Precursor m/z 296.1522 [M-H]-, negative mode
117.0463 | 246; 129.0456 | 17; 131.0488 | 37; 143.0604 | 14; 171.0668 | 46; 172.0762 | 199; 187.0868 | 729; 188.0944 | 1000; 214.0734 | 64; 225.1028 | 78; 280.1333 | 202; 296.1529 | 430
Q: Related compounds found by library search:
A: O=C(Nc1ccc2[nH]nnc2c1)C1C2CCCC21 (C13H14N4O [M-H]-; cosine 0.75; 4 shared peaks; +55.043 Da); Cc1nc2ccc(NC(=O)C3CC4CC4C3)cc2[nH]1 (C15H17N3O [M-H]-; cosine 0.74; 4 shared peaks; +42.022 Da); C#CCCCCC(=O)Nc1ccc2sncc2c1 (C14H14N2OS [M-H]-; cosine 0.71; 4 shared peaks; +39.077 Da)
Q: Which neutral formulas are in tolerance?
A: C13H28FNOS2 (-0.5 ppm), C16H19N5O (+1.7 ppm), C10H21F2N5O3 (-6.0 ppm), C12H25ClFN3O2 (-8.3 ppm); 20 CHNOPSFCl formulas within 10 ppm
Q: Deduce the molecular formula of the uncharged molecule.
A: C16H19N5O
Q: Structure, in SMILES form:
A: NCc1nc(-c2ccc(NC(=O)C3C4CCCC43)cc2)n[nH]1
Q: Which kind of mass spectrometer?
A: Bruker timsTOF Pro 2
Q: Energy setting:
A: 40 eV
Q: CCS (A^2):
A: 181.8
